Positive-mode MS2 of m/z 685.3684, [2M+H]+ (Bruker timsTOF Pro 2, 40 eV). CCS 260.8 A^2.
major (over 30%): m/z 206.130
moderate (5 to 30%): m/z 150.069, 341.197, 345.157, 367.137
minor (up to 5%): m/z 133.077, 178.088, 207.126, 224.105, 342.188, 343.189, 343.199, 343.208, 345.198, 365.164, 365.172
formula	C17H22N6O2
smiles	Cc1ccc(C(=O)NCC2CCC(=O)N(C)C2c2cnn(C)c2)nn1
